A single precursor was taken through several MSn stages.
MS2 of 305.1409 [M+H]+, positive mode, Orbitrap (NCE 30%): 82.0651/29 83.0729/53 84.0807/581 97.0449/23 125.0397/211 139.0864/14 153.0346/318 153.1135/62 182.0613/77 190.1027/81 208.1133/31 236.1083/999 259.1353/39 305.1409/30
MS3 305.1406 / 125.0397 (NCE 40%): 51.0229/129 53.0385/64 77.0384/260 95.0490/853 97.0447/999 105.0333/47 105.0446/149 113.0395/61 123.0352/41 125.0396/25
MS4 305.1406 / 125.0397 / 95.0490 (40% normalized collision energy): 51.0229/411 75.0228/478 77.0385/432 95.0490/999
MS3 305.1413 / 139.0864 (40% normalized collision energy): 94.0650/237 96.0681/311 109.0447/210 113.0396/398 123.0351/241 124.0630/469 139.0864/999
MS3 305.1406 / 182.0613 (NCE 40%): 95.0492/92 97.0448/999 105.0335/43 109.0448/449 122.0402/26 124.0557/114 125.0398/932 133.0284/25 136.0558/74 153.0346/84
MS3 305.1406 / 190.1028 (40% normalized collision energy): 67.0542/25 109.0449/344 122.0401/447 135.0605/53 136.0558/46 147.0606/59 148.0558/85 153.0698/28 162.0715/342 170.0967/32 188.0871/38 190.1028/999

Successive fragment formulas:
C15H18FN4O2+, minus C8H12N4O gives C7H6FO+
C15H18FN4O2+, minus C6H9N3 gives C9H9FNO2+
C15H18FN4O2+, minus C3H5N3O2 gives C12H13FN+
{"formula": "C15H17FN4O2", "smiles": "O=C(O)C(c1ccccc1F)N1CCCC(n2cncn2)C1"}
